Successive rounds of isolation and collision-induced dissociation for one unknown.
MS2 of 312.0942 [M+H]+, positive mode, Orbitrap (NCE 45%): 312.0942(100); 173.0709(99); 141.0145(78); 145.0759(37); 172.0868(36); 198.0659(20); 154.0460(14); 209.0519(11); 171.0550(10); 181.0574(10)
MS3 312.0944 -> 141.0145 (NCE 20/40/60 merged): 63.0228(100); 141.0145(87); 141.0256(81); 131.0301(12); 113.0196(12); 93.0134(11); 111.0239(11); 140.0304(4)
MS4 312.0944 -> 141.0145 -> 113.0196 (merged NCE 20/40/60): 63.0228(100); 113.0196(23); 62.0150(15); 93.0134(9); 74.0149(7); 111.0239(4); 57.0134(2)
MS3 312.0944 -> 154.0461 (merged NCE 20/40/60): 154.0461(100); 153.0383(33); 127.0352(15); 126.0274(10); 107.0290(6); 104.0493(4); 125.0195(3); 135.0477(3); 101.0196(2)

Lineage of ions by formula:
C17H12F2N3O+ -(C10H9N3)-> C7H3F2O+ -(CO)-> C6H3F2+
Formula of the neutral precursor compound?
C17H11F2N3O
Which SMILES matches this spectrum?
O=C(Nc1cnc(-c2ccccc2)nc1)c1ccc(F)c(F)c1
